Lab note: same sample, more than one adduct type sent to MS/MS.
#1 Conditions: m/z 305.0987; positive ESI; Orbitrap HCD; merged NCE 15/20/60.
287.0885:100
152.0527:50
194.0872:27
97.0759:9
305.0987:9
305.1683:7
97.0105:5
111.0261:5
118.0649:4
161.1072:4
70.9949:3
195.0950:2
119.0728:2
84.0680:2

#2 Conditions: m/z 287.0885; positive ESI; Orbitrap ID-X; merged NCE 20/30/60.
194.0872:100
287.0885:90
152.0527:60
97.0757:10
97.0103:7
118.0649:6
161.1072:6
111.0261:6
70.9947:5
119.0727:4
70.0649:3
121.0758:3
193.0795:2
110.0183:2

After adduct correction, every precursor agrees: 304.0914 from 305.0987 as [M+H]+; 304.0918 from 287.0885 as [M+H-H2O]+.
1. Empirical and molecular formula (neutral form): C12H20N2O3S2
2. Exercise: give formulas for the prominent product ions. from the [M+H-H2O]+ precursor, 194.0872 C10H14N2S+; 152.0527 C8H10NS+; 111.0261 C6H7S+; 97.0757 C5H9N2+; 97.0103 C5H5S+
3. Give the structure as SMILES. CCS(=O)(=O)N1CCN(CC(O)c2cccs2)CC1
